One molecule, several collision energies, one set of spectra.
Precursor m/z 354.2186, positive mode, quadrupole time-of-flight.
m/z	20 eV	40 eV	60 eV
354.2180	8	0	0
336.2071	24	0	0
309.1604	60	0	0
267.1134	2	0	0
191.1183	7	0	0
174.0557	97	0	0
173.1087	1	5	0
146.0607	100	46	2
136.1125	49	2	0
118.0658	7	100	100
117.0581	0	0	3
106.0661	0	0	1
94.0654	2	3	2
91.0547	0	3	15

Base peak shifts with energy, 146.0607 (C9H8NO+) first, then 118.0658 (C8H8N+) at the top of the ramp.
Adduct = [M+H]+
Fragments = 336.2071 C21H26N3O+, 309.1604 C19H21N2O2+, 174.0557 C10H8NO2+, 146.0607 C9H8NO+, 136.1125 C9H14N+, 118.0658 C8H8N+, 91.0547 C7H7+
Formula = C21H27N3O2
Name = 2-({2-[(dimethylcarbamoyl)methyl]phenyl}amino)-N-phenyl-N-(propan-2-yl)acetamide
Smiles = CC(C)N(C(=O)CNc1ccccc1CC(=O)N(C)C)c1ccccc1
